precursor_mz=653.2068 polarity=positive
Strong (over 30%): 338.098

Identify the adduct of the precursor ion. [2M+Na]+. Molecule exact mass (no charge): 315.1082. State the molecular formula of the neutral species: C15H16F3NO3. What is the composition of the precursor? C30H32F6N2NaO6+. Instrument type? Bruker timsTOF Pro 2. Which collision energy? 40 eV. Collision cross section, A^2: 253.4.
